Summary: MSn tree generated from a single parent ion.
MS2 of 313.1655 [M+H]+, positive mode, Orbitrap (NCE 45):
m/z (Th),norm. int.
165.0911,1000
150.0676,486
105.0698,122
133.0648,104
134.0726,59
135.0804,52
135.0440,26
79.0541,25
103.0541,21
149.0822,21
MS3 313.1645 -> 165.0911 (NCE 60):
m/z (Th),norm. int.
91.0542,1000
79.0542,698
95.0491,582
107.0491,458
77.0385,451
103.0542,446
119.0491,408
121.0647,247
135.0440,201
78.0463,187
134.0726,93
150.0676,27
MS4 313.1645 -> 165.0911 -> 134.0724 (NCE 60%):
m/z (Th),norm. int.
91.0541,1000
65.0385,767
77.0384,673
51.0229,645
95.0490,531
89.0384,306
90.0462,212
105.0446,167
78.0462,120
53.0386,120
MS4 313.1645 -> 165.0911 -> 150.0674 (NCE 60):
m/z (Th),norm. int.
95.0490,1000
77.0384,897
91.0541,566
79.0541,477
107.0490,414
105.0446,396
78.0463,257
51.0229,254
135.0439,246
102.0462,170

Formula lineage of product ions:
C17H21N4O2+ -(C7H8N4)-> C10H13O2+ -(CH3O)-> C9H10O+
C17H21N4O2+ -(C7H8N4)-> C10H13O2+ -(CH3)-> C9H10O2+
1. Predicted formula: C17H20N4O2
2. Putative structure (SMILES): COc1ccc(CCNc2nccn3nc(C)cc23)cc1OC
